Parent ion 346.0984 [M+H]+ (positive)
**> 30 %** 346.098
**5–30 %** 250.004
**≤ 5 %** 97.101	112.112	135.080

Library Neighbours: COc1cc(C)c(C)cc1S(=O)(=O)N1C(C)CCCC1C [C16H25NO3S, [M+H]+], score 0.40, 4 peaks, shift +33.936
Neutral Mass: 345.0914
Candidate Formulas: C10H10F3N9O2 (+0.5 ppm), C14H20ClN3O3S (-0.8 ppm), C9H14F3N5O6 (+4.4 ppm); 43 CHNOPSFCl formulas within 5 ppm
Formula: C14H20ClN3O3S
Smiles: c1(Cl)ccc(C(=O)NN2C(C)CCCC2C)cc1S(N)(=O)=O
Name: clopamide
Instrument: Orbitrap ID-X
Collision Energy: 20% (normalized)
